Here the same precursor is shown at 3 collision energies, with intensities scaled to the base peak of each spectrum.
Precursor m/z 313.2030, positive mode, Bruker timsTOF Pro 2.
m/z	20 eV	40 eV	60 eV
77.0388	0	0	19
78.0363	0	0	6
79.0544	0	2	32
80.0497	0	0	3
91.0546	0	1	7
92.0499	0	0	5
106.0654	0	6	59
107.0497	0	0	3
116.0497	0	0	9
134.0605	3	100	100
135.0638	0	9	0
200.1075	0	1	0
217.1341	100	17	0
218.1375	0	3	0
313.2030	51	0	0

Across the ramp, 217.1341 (C13H17N2O+) is the base peak at the low end and 134.0605 (C8H8NO+) at the high end.
{"adduct": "[M+H]+", "formula": "C18H24N4O", "smiles": "C1(Cn2nc(C)cc2C)CCCN1Cc1cccc(C(N)=O)c1"}
